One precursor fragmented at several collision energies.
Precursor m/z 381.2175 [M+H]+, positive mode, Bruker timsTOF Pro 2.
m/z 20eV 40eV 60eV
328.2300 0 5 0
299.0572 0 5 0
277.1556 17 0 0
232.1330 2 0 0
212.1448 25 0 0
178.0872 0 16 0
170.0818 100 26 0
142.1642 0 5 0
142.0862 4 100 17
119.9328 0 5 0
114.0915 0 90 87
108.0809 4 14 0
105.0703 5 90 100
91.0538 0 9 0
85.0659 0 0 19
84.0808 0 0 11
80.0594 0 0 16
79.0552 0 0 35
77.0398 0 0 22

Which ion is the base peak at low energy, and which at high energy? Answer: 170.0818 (C8H12NO3+) and 105.0703 (C8H9+), respectively.
- Label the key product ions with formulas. 277.1556 C15H21N2O3+, 212.1448 C15H18N+, 170.0818 C8H12NO3+, 142.0862 C7H12NO2+, 114.0915 C6H12NO+, 108.0809 C7H10N+, 105.0703 C8H9+, 85.0659 C5H9O+
- MolecularFormula: C23H28N2O3
- Top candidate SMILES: CC(c1ccccc1)N(Cc1ccccc1)C(=O)CN1CCCCC(O)C1=O
